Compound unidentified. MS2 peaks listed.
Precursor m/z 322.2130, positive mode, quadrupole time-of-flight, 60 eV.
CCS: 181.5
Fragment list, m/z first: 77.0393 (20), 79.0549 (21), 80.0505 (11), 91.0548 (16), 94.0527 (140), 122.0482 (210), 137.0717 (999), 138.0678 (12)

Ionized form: [M+H]+
Neutral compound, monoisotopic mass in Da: 321.2052
What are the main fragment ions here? 137.0717 C7H9N2O+, 122.0482 C6H6N2O+, 94.0527 C5H6N2+
Which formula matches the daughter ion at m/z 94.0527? C5H6N2+
Formula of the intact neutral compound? C17H27N3O3
Does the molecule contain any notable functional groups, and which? amide; alcohol; piperidine; pyrazole
Report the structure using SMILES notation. CCOC1CC(O)C12CCN(C(=O)c1cc(C(C)C)[nH]n1)CC2
